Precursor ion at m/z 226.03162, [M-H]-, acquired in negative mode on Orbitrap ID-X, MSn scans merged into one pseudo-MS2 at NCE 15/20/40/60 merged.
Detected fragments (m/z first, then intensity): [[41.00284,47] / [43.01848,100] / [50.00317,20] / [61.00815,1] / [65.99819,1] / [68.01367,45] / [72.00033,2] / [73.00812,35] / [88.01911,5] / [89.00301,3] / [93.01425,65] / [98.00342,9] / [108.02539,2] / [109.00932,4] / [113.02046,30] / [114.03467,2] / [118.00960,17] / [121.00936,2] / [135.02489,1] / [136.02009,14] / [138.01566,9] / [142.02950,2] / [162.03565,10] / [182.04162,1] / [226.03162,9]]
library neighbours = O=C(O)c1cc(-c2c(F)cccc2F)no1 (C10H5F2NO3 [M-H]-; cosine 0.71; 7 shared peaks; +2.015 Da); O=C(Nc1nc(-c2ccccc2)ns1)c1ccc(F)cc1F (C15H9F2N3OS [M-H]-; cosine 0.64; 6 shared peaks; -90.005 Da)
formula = C10H7F2NO3
smiles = C(=O)(O)C1CC(c2cc(F)ccc2F)=NO1
